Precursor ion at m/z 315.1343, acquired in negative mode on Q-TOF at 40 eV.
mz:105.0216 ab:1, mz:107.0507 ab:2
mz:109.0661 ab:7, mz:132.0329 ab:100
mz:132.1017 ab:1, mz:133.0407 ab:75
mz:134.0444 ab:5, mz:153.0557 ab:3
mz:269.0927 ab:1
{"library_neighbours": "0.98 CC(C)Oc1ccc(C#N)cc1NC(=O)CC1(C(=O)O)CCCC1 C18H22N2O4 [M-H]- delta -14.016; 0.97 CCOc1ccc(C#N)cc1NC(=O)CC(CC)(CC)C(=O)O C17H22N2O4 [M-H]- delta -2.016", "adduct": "[M-H]-", "formula": "C17H20N2O4", "fragments": "133.0407 C7H5N2O-, 132.0329 C7H4N2O-, 109.0661 C7H9O-", "smiles": "CCOc1ccc(C#N)cc1NC(=O)CC1(C(=O)O)CCCC1"}
